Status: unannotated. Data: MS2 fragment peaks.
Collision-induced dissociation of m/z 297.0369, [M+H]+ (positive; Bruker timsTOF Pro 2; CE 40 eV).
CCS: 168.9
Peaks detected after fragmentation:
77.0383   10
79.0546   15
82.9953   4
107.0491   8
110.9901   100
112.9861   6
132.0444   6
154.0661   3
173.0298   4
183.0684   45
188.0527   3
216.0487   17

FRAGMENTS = 216.0487 C12H10NOS+; 132.0444 C8H6NO+; 110.9901 C5H3OS+; 82.9953 C4H3S+; 77.0383 C6H5+
FORMULA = C12H12N2O3S2
NAME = N-(4-methyl-3-sulfamoylphenyl)thiophene-3-carboxamide
SMILES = Cc1ccc(NC(=O)c2ccsc2)cc1S(N)(=O)=O
